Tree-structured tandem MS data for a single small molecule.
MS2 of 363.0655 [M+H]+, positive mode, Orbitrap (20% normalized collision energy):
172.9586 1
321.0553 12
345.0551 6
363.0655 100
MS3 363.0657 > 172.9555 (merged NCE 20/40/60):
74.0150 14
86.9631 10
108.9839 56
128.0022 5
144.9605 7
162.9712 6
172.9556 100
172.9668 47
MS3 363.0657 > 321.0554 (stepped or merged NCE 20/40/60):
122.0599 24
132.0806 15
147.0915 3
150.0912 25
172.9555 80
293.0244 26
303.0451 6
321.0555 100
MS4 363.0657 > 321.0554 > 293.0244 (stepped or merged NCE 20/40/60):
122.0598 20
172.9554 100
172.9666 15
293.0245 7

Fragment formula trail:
C18H17Cl2N2O2+ -(C11H14N2O)-> C7H3Cl2O+
C18H17Cl2N2O2+ -(C2H2O)-> C16H15Cl2N2O+ -(C2H4)-> C14H11Cl2N2O+
{"formula": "C18H16Cl2N2O2", "smiles": "CC(=O)N1CCCc2ccc(NC(=O)c3ccc(Cl)cc3Cl)cc21"}
